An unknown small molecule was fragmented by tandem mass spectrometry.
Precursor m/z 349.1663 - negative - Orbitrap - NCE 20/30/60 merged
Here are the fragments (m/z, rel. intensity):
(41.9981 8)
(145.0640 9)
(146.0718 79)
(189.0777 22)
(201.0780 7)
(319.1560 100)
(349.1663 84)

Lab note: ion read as [M-H]-, so M = 349.1663 + 1.0073 = 350.1736 Da.
The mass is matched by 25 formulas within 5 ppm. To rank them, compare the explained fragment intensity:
C20H22N4O2 -2.0 ppm, 100%
C11H24FN8O2P -2.3 ppm, 90%
C10H20F2N10O2 -0.9 ppm, 87%
Top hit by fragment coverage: C20H22N4O2 [-2.0 ppm, RDBE 12]
Can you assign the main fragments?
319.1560 C19H19N4O-, loss of formaldehyde (CH2O)
201.0780 C10H9N4O-, loss of C10H12O
189.0777 C9H9N4O-, loss of C11H12O
146.0718 C8H8N3-, loss of C12H13NO2
145.0640 C8H7N3-, loss of C12H14NO2
41.9981 CNO-, loss of C19H21N3O; cyanate
Substructures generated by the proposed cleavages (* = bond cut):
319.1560 *C1(c2ccccc2)CCN(C(=O)c2cc(C)nc3n[nH]c(C)c23)C1
189.0777 *N(*)C(=O)c1cc(C)nc2n[nH]c(C)c12
146.0718 *c1cc(C)nc2n[nH]c(C)c12
145.0640 *c1cc(C)nc2n[nH]c(C)c12
Formula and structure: C20H22N4O2; Cc1cc(C(=O)N2CCC(CO)(c3ccccc3)C2)c2c(C)[nH]nc2n1
